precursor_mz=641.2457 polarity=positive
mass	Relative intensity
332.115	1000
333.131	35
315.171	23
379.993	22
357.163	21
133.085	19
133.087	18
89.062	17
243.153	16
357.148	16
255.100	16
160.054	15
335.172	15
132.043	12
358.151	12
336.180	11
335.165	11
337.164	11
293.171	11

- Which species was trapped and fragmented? [2M+Na]+
- Neutral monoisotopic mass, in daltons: 309.1277
- Molecular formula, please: C18H16FN3O
- MS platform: Bruker timsTOF Pro 2
- Energy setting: 20/40/60 eV combined
- Collision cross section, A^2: 250.1
